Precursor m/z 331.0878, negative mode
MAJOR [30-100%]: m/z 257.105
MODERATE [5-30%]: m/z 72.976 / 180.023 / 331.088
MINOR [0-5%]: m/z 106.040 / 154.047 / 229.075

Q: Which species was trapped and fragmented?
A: [M-H]-
Q: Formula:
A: C15H16N4O3S
Q: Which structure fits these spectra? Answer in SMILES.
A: Cc1cc(N)nc(SCC(=O)Nc2ccc3c(c2)OCCO3)n1
Q: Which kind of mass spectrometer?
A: Bruker timsTOF Pro 2
Q: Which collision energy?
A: 20 eV
Q: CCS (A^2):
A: 181.0
